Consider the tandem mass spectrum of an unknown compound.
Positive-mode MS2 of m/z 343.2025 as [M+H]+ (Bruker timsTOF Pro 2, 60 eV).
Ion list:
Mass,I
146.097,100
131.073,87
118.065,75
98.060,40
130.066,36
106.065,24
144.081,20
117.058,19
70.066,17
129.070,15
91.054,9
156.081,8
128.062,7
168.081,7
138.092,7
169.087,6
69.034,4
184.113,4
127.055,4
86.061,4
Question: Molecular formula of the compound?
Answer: C20H26N2O3
Question: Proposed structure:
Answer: CCOC1CC1C(=O)N1CC(CCN2CCCC2=O)c2ccccc21
